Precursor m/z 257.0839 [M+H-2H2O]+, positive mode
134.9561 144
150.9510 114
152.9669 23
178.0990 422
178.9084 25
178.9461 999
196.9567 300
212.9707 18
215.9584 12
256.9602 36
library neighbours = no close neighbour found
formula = C15H17ClN2O2
instrument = Orbitrap ID-X
collision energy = 15% (normalized)
